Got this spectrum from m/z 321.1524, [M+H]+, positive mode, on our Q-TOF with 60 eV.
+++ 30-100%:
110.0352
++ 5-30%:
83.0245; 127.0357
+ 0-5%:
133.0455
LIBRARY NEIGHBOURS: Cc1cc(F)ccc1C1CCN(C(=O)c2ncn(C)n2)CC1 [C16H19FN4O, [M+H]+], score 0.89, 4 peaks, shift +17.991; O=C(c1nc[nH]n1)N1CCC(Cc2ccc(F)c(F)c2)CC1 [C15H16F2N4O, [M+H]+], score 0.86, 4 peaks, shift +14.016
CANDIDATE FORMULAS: C16H18F2N4O (+0.8 ppm), C13H19F3N4O2 (-2.8 ppm), C14H23F2N2O2P (-4.4 ppm), C13H22F2N4OS (-9.7 ppm); 40 CHNOPSFCl formulas within 10 ppm
FORMULA: C16H18F2N4O
FRAGMENTS: 127.0357 C7H5F2+, 110.0352 C4H4N3O+
GROUPS: amide; benzene ring; piperidine; aryl fluoride
SMILES: Cn1cnc(C(=O)N2CCC(Cc3cc(F)ccc3F)CC2)n1
NAME: 4-[(2,5-difluorophenyl)methyl]-1-(1-methyl-1H-1,2,4-triazole-3-carbonyl)piperidine
